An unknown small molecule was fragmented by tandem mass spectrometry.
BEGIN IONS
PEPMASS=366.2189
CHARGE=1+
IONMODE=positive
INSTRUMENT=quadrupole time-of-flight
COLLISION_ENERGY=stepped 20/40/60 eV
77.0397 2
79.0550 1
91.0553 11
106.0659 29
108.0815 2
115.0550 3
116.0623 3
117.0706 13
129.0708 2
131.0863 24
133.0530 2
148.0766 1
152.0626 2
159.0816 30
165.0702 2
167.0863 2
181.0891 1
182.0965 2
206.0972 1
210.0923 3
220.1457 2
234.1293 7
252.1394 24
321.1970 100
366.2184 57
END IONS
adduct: [M+H]+
neutral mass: 365.2103
precursor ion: C22H28N3O2+
neutral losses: CH3NO (formamide (or NH3 + CO)) to 321.1970
formula: C22H27N3O2
groups: amide; tertiary amine; benzene ring; pyrrolidine
smiles: NC(=O)C1CCCN1Cc1cccc(NC(=O)CCCc2ccccc2)c1
